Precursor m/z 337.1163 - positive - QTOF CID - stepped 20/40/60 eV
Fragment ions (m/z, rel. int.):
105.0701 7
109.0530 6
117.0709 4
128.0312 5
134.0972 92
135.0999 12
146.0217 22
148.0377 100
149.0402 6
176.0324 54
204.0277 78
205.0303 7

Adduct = [M+H]+
Formula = C17H15F3N2O2
Smiles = O=C(Cn1cc(C(F)(F)F)ccc1=O)N1CCc2ccccc2C1
Name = 1-[2-oxo-2-(1,2,3,4-tetrahydroisoquinolin-2-yl)ethyl]-5-(trifluoromethyl)-1,2-dihydropyridin-2-one
